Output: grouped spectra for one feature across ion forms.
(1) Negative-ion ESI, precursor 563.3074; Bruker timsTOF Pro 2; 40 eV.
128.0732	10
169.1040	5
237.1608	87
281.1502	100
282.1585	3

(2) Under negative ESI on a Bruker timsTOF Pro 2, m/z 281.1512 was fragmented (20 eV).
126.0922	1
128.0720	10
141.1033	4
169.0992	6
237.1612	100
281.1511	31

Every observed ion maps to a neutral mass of 282.1573 from 563.3074 as [2M-H]-; 282.1585 from 281.1512 as [M-H]-.
formula	C14H22N2O4
fragments	from the [M-H]- precursor, 237.1612 C13H21N2O2-; 169.0992 C8H13N2O2-; 141.1033 C7H13N2O-; 128.0720 C6H10NO2-
smiles	O=C(O)CC1CCCN1C(=O)CN1CCCCCC1=O
